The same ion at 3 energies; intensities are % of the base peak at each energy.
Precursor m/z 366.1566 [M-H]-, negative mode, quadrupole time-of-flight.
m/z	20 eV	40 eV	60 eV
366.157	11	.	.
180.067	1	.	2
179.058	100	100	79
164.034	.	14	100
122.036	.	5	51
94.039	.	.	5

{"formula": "C19H21N5O3", "smiles": "C(Cn1cnc2c1c(=O)n(C)c(=O)n2C)C(=O)NC1CCc2ccccc21", "name": "N-(2,3-dihydro-1H-inden-1-yl)-3-(1,3-dimethyl-2,6-dioxo-2,3,6,7-tetrahydro-1H-purin-7-yl)propanamide"}
